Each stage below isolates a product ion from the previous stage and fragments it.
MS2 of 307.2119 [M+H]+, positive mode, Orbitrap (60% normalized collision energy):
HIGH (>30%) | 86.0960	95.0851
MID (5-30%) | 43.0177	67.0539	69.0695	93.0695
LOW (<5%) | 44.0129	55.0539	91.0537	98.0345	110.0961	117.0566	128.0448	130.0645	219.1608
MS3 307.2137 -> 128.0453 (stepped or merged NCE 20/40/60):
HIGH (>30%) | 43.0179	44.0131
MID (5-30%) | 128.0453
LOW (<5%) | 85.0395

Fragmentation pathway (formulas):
C16H27N4O2+ -(C12H21N)-> C4H6N3O2+
Formula	C16H26N4O2
Smiles	C1CCC(CNC(=O)c2noc(C)n2)(N2CCCCC2)CC1
